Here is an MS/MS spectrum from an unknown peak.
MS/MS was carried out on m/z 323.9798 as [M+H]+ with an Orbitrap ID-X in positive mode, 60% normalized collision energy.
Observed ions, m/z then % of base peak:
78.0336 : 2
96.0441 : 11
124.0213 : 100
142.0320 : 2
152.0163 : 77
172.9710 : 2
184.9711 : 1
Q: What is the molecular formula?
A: C12H10BrN3OS
Q: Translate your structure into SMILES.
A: O=C(CSc1ccccn1)Nc1ccc(Br)cn1
